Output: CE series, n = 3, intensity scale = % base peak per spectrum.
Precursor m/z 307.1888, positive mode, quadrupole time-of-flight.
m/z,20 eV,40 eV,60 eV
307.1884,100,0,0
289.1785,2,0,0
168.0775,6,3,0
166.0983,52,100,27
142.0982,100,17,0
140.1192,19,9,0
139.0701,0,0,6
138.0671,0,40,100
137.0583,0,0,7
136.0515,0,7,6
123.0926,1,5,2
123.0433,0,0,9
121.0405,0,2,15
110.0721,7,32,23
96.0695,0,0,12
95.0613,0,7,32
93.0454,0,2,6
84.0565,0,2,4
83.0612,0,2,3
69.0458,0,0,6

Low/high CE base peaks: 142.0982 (C6H12N3O+) / 138.0671 (C6H8N3O+).
Which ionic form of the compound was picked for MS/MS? [M+H]+. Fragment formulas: 166.0983 C8H12N3O+; 142.0982 C6H12N3O+; 140.1192 C7H14N3+; 138.0671 C6H8N3O+; 121.0405 C6H5N2O+; 110.0721 C5H8N3+; 96.0695 C5H8N2+; 95.0613 C5H7N2+. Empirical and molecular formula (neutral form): C14H22N6O2. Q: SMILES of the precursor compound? CCn1nc(C)c(NC(=O)Nc2ccn(CCOC)n2)c1C. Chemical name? 3-(1-ethyl-3,5-dimethyl-1H-pyrazol-4-yl)-1-[1-(2-methoxyethyl)-1H-pyrazol-3-yl]urea.
